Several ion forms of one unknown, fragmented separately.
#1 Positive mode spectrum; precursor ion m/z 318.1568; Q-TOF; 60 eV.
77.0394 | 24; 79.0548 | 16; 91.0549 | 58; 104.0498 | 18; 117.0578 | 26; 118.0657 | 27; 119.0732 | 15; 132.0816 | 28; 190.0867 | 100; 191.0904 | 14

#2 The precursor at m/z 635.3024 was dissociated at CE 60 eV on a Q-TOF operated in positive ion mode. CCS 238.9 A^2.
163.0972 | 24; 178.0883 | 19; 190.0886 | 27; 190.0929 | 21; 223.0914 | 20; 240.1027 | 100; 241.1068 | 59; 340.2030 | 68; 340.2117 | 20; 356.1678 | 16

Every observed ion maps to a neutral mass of 317.1495 from 318.1568 as [M+H]+; 317.1476 from 635.3024 as [2M+H]+.
Give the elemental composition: C15H19N5O3
Report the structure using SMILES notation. CN(Cc1n[nH]c(=O)[nH]1)C(=O)c1ccc(N2CCOCC2)cc1
Name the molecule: N-methyl-4-(morpholin-4-yl)-N-[(5-oxo-4,5-dihydro-1H-1,2,4-triazol-3-yl)methyl]benzamide
